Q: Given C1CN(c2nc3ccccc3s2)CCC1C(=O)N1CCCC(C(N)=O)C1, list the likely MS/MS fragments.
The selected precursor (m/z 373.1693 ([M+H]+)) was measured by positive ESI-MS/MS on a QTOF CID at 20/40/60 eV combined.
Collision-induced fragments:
above 30% of base peak | 163.0330; 217.0805; 245.0755; 373.1714
5-30% | 189.0492
below 5% | 136.0222; 216.0718
CCS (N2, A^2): 179.9
